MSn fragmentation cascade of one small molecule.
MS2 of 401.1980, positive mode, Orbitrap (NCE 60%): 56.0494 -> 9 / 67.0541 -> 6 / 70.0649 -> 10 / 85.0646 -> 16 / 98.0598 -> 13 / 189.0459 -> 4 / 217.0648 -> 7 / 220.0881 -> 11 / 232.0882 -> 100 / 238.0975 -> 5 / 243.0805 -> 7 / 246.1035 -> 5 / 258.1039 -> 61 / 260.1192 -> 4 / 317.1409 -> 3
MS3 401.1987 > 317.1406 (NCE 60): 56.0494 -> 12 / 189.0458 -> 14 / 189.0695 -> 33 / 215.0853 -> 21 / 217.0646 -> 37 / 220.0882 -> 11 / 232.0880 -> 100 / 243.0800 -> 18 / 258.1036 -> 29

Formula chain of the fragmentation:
C21H26FN4O3+ -(C5H8O)-> C16H18FN4O2+
What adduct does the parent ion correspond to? [M+H]+
Neutral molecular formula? C21H25FN4O3
Top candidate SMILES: COc1ccc(-c2ncnc(N3CC(N(C)C(=O)C4CCCCO4)C3)c2F)cc1
